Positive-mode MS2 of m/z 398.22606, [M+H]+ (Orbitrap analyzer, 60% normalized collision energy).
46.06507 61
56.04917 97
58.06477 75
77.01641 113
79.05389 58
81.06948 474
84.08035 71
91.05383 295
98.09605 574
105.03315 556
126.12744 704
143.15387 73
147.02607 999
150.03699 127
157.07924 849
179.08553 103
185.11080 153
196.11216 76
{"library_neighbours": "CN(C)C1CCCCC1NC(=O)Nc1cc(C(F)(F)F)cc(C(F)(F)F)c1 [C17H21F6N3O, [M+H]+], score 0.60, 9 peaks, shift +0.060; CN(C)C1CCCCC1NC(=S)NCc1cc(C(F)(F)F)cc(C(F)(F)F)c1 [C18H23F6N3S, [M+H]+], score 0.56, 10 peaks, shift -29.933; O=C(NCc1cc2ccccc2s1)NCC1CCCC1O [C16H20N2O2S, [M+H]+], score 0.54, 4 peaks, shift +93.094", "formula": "C23H31N3OS", "fragments": "157.07924 C7H13N2S+, 126.12744 C8H16N+, 98.09605 C6H12N+", "smiles": "CN(C)C1CCCCC1NC(=S)NC(c1ccccc1)C(O)c1ccccc1"}
